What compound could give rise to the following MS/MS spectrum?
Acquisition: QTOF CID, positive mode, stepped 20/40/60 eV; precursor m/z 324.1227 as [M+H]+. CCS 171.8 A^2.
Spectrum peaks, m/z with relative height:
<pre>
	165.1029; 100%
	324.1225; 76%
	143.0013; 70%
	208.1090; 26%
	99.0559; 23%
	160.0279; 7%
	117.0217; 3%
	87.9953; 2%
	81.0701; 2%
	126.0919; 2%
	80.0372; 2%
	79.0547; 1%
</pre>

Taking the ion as [M+H]+, the neutral mass is 324.1227 - 1.0073 = 323.1154 Da.
Taking C14H18ClN5O2 from the 52 candidates at 10 ppm (+1.6 ppm error, RDBE 8).
With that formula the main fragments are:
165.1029 C9H13N2O+, loss of C5H6ClN3O
160.0279 C5H7ClN3O+, loss of C9H12N2O
143.0013 C5H4ClN2O+, loss of C9H15N3O
117.0217 C4H6ClN2+, loss of C10H13N3O2
99.0559 C4H7N2O+, loss of C10H12ClN3O
Parts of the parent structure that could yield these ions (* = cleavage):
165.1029 *C1CCC(Cc2nnc(C)o2)C1
160.0279 *NC(=O)c1c(Cl)cnn1C
143.0013 *C(=O)c1c(Cl)cnn1C
117.0217 *c1c(Cl)cnn1C
Result: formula C14H18ClN5O2, SMILES Cc1nnc(CC2CCC(NC(=O)c3c(Cl)cnn3C)C2)o1
